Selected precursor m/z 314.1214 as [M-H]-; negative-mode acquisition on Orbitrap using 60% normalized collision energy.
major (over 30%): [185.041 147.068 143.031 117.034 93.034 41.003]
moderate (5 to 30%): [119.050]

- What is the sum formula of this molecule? C15H19F2NO4
- Major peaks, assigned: 119.050 C8H7O-, 117.034 C8H5O-, 93.034 C6H5O-, 41.003 C2HO-
- Compound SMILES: C1C(c2ccc(OC(F)F)cc2)OCCN1CCCC(=O)O
